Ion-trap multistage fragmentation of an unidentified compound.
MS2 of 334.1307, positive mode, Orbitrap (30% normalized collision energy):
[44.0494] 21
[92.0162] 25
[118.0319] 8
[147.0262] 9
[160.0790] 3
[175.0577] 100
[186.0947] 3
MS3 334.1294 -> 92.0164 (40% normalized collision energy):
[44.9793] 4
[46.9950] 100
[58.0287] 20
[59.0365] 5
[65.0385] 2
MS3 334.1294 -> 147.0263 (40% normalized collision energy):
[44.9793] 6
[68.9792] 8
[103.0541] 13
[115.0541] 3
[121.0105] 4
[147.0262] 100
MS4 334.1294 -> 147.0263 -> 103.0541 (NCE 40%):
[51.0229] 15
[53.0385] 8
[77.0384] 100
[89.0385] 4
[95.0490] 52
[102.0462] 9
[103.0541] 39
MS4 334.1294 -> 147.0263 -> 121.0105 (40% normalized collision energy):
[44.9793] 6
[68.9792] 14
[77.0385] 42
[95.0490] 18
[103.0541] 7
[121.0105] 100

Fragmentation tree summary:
C18H24NOS2+ -(C16H18S)-> C2H6NOS+
C18H24NOS2+ -(C9H17NOS)-> C9H7S+ -(CS)-> C8H7+
C18H24NOS2+ -(C9H17NOS)-> C9H7S+ -(C2H2)-> C7H5S+
Precursor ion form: [M+H]+. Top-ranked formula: C18H23NOS2. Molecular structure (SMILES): CC(Cc1csc2ccccc12)NC(=O)CSC1CCCC1.
